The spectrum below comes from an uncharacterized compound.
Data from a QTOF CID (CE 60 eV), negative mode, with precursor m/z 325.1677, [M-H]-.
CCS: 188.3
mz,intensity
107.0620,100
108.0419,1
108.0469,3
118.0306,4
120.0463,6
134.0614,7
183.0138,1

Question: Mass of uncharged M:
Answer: 326.1743
Question: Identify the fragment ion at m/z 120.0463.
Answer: C7H6NO-
Question: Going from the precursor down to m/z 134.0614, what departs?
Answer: C10H13N3O
Question: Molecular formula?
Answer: C18H22N4O2
Question: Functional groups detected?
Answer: methoxy, aniline nitrogen, urea, benzene ring, pyridine, piperazine
Question: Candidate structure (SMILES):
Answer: COc1ccccc1N1CCN(C(=O)Nc2ccnc(C)c2)CC1
